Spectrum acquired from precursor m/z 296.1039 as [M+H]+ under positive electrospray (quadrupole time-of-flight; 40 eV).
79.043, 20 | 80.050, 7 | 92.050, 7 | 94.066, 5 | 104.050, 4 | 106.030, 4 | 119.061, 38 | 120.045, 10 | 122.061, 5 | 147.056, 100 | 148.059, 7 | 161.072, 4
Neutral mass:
295.0957
Empirical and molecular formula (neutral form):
C16H13N3O3
What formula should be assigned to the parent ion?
C16H14N3O3+
What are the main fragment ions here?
147.056 C8H7N2O+; 122.061 C7H8NO+; 120.045 C7H6NO+; 119.061 C7H7N2+; 104.050 C7H6N+; 94.066 C6H8N+; 92.050 C6H6N+; 79.043 C5H5N+
Putative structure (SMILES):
o1nc(C(=O)Nc2c(C)cccc2O)cc1-c1ccncc1
State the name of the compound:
N-(2-hydroxy-6-methylphenyl)-5-(pyridin-4-yl)-1,2-oxazole-3-carboxamide
